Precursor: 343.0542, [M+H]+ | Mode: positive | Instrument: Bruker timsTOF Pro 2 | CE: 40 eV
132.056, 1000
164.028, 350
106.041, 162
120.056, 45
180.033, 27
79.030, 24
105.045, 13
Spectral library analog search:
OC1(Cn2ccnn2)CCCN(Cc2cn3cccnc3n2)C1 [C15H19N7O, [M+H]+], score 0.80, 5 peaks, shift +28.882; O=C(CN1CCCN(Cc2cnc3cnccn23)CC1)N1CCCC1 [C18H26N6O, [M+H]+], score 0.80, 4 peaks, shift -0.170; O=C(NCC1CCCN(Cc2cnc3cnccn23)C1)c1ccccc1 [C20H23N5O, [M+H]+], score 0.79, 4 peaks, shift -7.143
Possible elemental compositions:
C10H8F2N8O2S (+3.0 ppm), C15H11ClN6S (+4.3 ppm), C14H18ClF3S2 (-6.2 ppm), C11H17F2N2O2PS2 (+9.4 ppm), C16H6N8S (+9.7 ppm); 129 CHNOPSFCl formulas within 10 ppm
Suggest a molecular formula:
C15H11ClN6S
Product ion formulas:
164.028 C7H6N3S+, 132.056 C7H6N3+, 120.056 C6H6N3+
Rings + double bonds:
13
Suggested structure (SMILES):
Clc1ccc(-c2nnc(SCc3cn4cccnc4n3)[nH]2)cc1
